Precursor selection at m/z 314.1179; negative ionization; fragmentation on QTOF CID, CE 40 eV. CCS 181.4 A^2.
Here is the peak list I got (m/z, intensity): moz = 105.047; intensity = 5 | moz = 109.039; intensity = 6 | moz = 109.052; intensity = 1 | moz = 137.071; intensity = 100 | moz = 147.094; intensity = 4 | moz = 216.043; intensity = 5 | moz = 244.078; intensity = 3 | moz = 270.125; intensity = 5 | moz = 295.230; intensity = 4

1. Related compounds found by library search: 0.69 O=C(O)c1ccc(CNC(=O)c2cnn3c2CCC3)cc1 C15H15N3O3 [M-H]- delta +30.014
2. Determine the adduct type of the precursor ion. [M-H]-
3. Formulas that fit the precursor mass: C13H21N3O4S (-0.3 ppm), C11H23FNO6P (+1.5 ppm), C8H22ClN7O2S (+2.4 ppm), C9H23ClN5O3P (+7.8 ppm), C12H24Cl2FN3O (-9.1 ppm); 46 CHNOPSFCl formulas within 10 ppm
4. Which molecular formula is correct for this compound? C13H21N3O4S
5. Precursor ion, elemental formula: C13H20N3O4S-
6. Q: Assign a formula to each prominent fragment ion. 137.071 C7H9N2O-, 109.039 C5H5N2O-, 105.047 C6H5N2-
7. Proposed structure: O=S(=O)(NC1CCC(O)CC1)c1cnn(C2CCOC2)c1
